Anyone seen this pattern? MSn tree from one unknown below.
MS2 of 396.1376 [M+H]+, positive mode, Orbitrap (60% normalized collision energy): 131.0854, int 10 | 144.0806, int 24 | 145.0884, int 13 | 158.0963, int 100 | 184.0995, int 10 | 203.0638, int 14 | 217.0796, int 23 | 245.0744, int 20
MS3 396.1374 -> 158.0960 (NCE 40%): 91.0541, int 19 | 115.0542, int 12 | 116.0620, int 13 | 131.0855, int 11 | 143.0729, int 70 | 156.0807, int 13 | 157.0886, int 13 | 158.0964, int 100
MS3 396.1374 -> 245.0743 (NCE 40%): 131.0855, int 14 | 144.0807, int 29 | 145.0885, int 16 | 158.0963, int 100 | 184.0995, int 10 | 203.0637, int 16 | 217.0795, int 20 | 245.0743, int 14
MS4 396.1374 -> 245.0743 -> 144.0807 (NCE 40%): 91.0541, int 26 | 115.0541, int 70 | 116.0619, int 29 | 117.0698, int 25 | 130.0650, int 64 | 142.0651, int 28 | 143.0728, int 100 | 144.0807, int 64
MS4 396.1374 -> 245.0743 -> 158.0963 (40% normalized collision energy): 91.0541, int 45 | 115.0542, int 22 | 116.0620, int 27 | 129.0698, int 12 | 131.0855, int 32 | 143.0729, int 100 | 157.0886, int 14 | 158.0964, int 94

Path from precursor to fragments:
C21H22N3O3S+ -(C8H9NO2)-> C13H13N2OS+
What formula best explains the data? C21H21N3O3S
Report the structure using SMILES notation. Cc1cccc(-n2ccnc2SCC(=O)Nc2ccc3c(c2)OCCO3)c1C
